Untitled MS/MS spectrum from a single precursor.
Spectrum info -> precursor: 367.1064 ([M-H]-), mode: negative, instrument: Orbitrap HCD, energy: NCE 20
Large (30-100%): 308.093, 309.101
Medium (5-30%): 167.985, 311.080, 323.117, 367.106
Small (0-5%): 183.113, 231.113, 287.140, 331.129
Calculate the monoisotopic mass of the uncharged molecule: 368.1139. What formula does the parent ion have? C17H20ClN2O5-. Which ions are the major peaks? 323.117 C16H20ClN2O3-, 311.080 C14H16ClN2O4-, 309.101 C15H18ClN2O3-, 308.093 C15H17ClN2O3-, 287.140 C16H19N2O3-, 183.113 C9H15N2O2-, 167.985 C7H3ClNO2-. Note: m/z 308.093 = C15H17ClN2O3-. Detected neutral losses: CO2 (carbon dioxide) to 323.117. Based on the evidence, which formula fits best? C17H21ClN2O5. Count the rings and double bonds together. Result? 8. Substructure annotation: carboxylic acid, amide, benzene ring, piperidine, aryl chloride. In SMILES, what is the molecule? CCC(=O)N1CCCCC1C(=O)Nc1ccc(OCC(=O)O)c(Cl)c1. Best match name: 2-[2-chloro-4-(1-propanoylpiperidine-2-amido)phenoxy]acetic acid.
